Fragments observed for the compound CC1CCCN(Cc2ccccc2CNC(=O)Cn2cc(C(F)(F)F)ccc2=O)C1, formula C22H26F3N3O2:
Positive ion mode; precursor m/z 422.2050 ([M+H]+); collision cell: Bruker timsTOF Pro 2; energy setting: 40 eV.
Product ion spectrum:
Abundant (> 30 %): 120.081 [C8H10N+]	176.033 [C7H5F3NO+]	204.027 [C8H5F3NO2+] | Less abundant (5–30 %): 100.112 [C6H14N+]	105.070 [C8H9+]	148.038 [C6H5F3N+]	202.160	422.204 [C22H27F3N3O2+]
Collision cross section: 191.3
